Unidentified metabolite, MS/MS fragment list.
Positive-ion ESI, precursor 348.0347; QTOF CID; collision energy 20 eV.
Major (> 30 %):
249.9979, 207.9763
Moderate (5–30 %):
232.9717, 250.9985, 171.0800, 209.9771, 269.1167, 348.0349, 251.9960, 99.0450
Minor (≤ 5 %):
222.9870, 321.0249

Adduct [M+H]+ -> M = 348.0347 - 1.0073 = 347.0274 Da
Elemental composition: C15H14BrN3O2, +1.4 ppm, RDBE 10.
Assign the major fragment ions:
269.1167 C15H15N3O2+, loss of a bromine radical (Br)
249.9979 C10H9BrN3+, loss of C5H6O2
207.9763 C9H7BrN+, loss of C6H8N2O2
These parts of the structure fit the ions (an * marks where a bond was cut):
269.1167 *c1ccc2[nH]cc(Cc3noc(C4CCOC4)n3)c2c1
207.9763 *Cc1c[nH]c2ccc(Br)cc12
What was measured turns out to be Brc1ccc2[nH]cc(Cc3noc(C4CCOC4)n3)c2c1, i.e. C15H14BrN3O2.
